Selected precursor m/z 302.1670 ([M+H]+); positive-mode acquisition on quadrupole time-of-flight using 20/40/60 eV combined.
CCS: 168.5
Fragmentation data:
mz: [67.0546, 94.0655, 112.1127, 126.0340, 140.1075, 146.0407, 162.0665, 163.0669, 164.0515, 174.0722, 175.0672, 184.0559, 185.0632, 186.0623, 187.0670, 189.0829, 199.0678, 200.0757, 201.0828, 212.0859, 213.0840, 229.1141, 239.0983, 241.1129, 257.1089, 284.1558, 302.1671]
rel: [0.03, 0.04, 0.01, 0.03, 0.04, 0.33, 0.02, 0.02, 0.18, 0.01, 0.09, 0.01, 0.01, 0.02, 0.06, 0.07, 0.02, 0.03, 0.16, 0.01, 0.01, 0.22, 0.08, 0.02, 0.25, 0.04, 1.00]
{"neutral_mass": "301.1590", "precursor_ion": "C17H21FN3O+", "fragments": "257.1089 C15H14FN2O+, 229.1141 C14H14FN2+, 201.0828 C12H10FN2+, 175.0672 C10H8FN2+, 146.0407 C9H5FN+", "neutral_losses": "C2H7N (dimethylamine or ethylamine) to 257.1089", "formula": "C17H20FN3O", "rdbe": "9", "groups": "amide; aniline nitrogen; benzene ring; pyridine; piperidine; aryl fluoride", "smiles": "CCNC(=O)C1CCCN(c2ccc3ccc(F)cc3n2)C1"}
